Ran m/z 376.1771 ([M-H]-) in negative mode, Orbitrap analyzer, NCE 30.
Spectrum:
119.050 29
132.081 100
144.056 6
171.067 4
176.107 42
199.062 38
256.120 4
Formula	C21H23N5O2
Smiles	c1(CNC(=O)N2CC(C)OC(c3ccccc3)C2)ccc(-n2ccnc2)nc1
